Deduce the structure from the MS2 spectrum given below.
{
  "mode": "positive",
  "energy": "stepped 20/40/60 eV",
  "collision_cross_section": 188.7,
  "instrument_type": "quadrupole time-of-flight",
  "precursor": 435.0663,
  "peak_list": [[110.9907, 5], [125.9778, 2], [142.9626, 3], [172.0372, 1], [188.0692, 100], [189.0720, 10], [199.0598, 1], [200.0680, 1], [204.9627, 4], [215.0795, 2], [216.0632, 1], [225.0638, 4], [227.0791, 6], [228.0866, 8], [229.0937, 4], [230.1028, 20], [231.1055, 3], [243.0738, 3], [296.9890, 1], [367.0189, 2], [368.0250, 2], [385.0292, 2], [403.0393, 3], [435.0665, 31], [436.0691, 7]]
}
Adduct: [M+H]+
Formula: C17H17F3N2O4S2
Smiles: COC(=O)c1sccc1S(=O)(=O)N1CCN(c2cccc(C(F)(F)F)c2)CC1
Name: methyl 3-({4-[3-(trifluoromethyl)phenyl]piperazin-1-yl}sulfonyl)thiophene-2-carboxylate
